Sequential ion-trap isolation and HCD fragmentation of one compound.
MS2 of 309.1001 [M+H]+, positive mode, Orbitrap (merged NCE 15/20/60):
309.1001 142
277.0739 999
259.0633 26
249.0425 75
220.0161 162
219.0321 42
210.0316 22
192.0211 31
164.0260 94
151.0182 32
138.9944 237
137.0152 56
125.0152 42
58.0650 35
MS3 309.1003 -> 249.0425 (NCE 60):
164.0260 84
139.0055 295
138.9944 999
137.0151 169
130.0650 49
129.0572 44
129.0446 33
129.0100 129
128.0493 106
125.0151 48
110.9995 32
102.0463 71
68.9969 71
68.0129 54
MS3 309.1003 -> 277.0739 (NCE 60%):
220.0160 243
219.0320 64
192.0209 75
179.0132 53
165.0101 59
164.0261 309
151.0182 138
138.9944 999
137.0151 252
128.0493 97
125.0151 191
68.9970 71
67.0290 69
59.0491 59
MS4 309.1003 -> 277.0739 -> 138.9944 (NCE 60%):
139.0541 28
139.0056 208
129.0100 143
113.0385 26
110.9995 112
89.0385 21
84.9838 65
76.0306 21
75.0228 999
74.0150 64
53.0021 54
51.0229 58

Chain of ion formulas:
C15H18ClN2O3+ -(C3H8O)-> C12H10ClN2O2+
C15H18ClN2O3+ -(CH4O)-> C14H14ClN2O2+
Formula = C15H17ClN2O3
Smiles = COCCCNC(=O)Cc1cc(-c2ccc(Cl)cc2)on1
Name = 2-(5-(4-chlorophenyl)isoxazol-3-yl)-N-(3-methoxypropyl)acetamide
